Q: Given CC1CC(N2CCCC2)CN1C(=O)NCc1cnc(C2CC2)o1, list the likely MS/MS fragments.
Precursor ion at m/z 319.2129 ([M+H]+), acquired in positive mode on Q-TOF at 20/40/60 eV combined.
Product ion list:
strong (>30%): 122.061 139.087 319.214
medium (5-30%): 94.066 97.040 181.134 277.167
weak (<5%): 96.081
Ion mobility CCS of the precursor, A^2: 173.8
